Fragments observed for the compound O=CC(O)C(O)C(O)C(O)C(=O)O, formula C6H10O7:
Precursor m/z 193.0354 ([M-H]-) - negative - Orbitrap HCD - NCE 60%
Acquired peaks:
44.9977   1000 CHO2-; 59.0133   708 C2H3O2-; 71.0136   642 C3H3O2-.
